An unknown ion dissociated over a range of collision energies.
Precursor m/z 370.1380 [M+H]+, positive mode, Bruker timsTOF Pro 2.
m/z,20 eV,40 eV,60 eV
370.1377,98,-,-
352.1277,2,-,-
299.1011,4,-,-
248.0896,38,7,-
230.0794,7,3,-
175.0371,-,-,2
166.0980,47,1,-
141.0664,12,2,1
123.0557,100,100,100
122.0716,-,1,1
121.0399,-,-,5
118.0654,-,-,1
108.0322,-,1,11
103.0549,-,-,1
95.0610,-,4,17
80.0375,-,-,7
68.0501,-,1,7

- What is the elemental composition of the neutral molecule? C17H18F3N3O3
- Identify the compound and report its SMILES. CCc1nc[nH]c1C(=O)N1CCOC(c2cccc(OC(F)(F)F)c2)C1
